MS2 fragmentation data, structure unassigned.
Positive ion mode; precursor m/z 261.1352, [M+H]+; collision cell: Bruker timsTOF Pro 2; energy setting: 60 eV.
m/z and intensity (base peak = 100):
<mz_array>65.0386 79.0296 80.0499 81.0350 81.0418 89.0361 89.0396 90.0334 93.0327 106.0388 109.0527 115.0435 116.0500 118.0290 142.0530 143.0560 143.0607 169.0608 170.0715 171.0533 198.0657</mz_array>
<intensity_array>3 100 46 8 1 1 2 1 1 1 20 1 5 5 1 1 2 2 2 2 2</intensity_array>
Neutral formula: C13H16N4O2. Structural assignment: CN(C)C(CNC(=O)c1cnccn1)c1ccco1.
